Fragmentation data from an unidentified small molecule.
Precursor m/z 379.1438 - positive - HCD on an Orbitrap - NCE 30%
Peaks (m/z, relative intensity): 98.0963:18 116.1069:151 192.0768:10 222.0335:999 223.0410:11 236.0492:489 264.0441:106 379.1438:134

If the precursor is [M+H]+, then M = 379.1438 - 1.0073 = 378.1365 Da.
Elemental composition C17H22N4O4S (+0.9 ppm, RDBE 9), picked from 64 formulas within 5 ppm.
Interpreting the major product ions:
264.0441 C11H10N3O3S+, loss of C6H13NO
236.0492 C10H10N3O2S+, loss of C7H13NO2
222.0335 C9H8N3O2S+, loss of C8H15NO2
116.1069 C6H14NO+, loss of C11H9N3O3S
Candidate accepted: CC1CN(C(=O)CSc2ccnc3c2c(=O)n(C)c(=O)n3C)CC(C)O1, C17H22N4O4S.
